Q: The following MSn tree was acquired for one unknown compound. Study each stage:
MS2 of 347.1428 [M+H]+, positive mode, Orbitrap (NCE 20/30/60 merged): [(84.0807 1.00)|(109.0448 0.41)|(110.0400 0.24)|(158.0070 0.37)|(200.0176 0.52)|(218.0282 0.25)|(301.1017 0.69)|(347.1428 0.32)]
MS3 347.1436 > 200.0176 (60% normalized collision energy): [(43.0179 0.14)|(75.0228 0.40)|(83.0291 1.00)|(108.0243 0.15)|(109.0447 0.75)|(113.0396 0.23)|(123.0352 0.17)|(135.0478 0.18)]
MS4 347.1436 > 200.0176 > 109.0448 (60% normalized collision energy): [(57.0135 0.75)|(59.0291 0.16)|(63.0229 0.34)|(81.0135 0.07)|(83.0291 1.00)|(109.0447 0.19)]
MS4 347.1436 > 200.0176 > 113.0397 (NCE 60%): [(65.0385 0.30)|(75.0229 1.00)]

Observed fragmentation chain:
C15H24FN2O4S+ -(C7H17NO2)-> C8H7FNO2S+ -(CHNO2S)-> C7H6F+
- What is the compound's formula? C15H23FN2O4S
- Proposed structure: CCOC1CCCN(S(=O)(=O)c2cc(F)ccc2NCCO)C1
